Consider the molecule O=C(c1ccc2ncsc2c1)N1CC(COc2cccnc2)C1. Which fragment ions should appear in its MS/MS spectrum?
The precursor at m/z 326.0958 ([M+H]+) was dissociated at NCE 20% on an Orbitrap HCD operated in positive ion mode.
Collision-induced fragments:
strong (>30%): 326.096 [C17H16N3O2S+]
medium (5-30%): 96.044 [C5H6NO+] 162.001 [C8H4NOS+]
weak (<5%): 148.075 [C9H10NO+] 231.059 [C12H11N2OS+] 308.085 [C17H14N3OS+]
